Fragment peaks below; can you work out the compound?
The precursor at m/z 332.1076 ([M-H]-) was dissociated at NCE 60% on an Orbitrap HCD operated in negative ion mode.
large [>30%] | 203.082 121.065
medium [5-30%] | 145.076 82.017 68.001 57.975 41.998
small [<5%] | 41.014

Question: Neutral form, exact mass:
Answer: 333.1147
Question: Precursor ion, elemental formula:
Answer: C16H18N3O3S-
Question: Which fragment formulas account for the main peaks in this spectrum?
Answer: 121.065 C8H9O-, 41.998 CNO-
Question: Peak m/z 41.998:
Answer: CNO-
Question: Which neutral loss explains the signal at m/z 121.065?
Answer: C8H9N3O2S
Question: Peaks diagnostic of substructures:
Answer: 41.998 = cyanate
Question: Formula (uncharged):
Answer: C16H19N3O3S
Question: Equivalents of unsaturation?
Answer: 9
Question: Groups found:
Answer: amide; benzene ring
Question: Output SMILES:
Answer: Cc1cccc(C)c1OCC(=O)Nc1nnc(C2CCCO2)s1
